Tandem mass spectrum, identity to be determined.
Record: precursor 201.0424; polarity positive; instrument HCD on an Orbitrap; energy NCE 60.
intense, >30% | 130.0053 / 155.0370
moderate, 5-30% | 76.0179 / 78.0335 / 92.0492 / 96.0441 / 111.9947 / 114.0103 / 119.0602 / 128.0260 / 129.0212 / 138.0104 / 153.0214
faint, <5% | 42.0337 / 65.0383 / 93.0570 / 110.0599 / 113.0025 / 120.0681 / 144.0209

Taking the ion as [M+H]+, the neutral mass is 201.0424 - 1.0073 = 200.0351 Da.
5 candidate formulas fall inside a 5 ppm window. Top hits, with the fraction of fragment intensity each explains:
C7H9N2O3P +0.2 ppm, 100%
C8H9ClN2O2 -0.7 ppm, 100%
C5H12O6S -1.7 ppm, 23%
C6H5FN4O3 +2.8 ppm, 13%
Candidates C8H9ClN2O2 and C7H9N2O3P share identical fragment coverage; final call C8H9ClN2O2 (-0.7 ppm, RDBE 5).
Assigned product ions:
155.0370 C7H8ClN2+, loss of formic acid (or H2O + CO) (CH2O2)
119.0602 C7H7N2+, loss of CH3ClO2
114.0103 C5H5ClN+, loss of C3H5NO2
111.9947 C5H3ClN+, loss of C3H7NO2
76.0179 C5H2N+, loss of C3H8ClNO2
Best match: CN(CC(=O)O)c1ccc(Cl)cn1 [C8H9ClN2O2]
